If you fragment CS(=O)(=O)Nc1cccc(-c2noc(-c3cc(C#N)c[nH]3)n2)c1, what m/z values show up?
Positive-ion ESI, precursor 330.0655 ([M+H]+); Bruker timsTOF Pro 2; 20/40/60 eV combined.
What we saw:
- INTENSE: 119.025 [C6H3N2O+]	212.050 [C8H10N3O2S+]
- MODERATE: 91.030 [C5H3N2+]	105.045	132.056 [C7H6N3+]	133.064
- FAINT: 91.042 [C6H5N+]
